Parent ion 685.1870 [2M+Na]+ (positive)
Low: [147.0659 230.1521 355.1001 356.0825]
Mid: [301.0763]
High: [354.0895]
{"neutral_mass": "331.0991", "formula": "C16H17N3O3S", "instrument": "Bruker timsTOF Pro 2", "collision_energy": "60 eV", "ccs": "245.7"}
